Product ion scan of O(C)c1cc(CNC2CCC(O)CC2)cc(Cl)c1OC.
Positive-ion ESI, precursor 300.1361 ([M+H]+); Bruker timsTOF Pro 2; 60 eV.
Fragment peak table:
77.039 999 C6H5+
141.011 560 C7H6ClO+
120.021 365
107.049 333 C7H7O+
92.026 331
169.005 207 C8H6ClO2+
105.034 167 C7H5O+
140.002 165 C7H5ClO+
63.023 160
185.036 126 C9H10ClO2+
79.054 92 C6H7+
89.038 83 C7H5+
64.031 71 C5H4+
135.045 66 C8H7O2+
Ion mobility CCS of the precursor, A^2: 176.0
